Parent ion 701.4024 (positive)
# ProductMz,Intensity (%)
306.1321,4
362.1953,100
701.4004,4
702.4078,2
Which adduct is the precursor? [2M+Na]+
Molecular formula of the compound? C19H25N5O
Output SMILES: C#CCn1cc(CN(C)C(=O)c2cc(C3CC3)n(C(C)(C)C)n2)cn1
MS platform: Bruker timsTOF Pro 2
Collision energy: 20/40/60 eV combined
CCS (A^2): 275.6
